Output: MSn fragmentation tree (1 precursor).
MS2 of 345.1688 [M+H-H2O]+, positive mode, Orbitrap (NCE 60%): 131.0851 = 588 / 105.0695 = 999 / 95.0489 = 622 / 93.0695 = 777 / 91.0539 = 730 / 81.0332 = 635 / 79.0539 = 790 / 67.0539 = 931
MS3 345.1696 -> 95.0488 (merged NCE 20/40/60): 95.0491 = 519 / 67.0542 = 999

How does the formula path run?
C20H25O5+ -(C14H18O4)-> C6H7O+
- Which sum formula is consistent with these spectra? C20H26O6
- What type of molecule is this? Terpene lactones
- Which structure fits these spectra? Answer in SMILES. CC1CC(O)C23COC(O)C2CCCC3C12CC(c1ccoc1)OC2=O
- Which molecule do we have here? Teukotschyn
